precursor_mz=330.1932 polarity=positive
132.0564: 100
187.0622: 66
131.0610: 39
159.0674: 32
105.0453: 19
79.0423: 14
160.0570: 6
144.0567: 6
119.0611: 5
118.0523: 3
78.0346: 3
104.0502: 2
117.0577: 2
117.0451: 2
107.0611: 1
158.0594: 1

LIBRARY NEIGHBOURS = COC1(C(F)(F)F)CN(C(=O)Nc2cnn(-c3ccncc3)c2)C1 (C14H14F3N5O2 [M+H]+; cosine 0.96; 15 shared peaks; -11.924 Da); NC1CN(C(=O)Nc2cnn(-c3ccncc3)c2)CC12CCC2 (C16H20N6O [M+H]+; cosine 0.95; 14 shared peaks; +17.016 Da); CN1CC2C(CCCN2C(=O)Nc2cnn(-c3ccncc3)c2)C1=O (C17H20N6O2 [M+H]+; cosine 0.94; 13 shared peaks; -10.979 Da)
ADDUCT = [M+H]+
NEUTRAL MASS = 329.1852
FORMULA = C17H23N5O2
PRECURSOR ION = C17H24N5O2+
FRAGMENTS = 187.0622 C9H7N4O+; 159.0674 C8H7N4+; 79.0423 C5H5N+
RDBE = 9
SMILES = C1(C)(C)CN(C(=O)Nc2cnn(-c3ccncc3)c2)CCC1OC
INSTRUMENT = Bruker timsTOF Pro 2
COLLISION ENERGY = 60 eV
CCS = 191.3
